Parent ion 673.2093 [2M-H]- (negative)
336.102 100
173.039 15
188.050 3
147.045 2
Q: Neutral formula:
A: C15H19N3O4S
Q: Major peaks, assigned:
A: 336.102 C15H18N3O4S-; 188.050 C6H10N3O2S-; 173.039 C6H9N2O2S-
Q: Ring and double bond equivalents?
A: 8
Q: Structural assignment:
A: CC(C)n1cc(S(=O)(=O)NC(Cc2ccccc2)C(=O)O)cn1
Q: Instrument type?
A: Bruker timsTOF Pro 2
Q: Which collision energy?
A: 40 eV
Q: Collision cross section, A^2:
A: 240.6
